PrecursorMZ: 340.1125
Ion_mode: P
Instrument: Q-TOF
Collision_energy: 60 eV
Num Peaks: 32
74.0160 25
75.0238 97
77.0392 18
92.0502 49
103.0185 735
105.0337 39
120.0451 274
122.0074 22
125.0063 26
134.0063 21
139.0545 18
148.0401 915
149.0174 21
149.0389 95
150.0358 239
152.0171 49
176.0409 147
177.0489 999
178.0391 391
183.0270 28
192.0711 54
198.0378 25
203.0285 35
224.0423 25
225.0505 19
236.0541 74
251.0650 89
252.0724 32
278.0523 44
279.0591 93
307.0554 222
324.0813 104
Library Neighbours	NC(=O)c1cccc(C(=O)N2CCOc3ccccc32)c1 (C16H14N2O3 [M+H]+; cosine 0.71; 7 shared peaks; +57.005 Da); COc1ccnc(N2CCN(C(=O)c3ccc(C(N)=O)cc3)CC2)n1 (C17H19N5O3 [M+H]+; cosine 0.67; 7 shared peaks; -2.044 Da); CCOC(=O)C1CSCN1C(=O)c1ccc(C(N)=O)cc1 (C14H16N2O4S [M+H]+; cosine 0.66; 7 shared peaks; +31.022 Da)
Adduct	[M+H]+
Formula	C18H17N3O2S
Fragments	177.0489 C9H9N2S+; 148.0401 C8H6NO2+; 103.0185 C7H3O+
Name	N1-[2-(propan-2-yl)-1,3-benzothiazol-6-yl]benzene-1,4-dicarboxamide
Smiles	CC(C)c1nc2ccc(NC(=O)c3ccc(C(N)=O)cc3)cc2s1
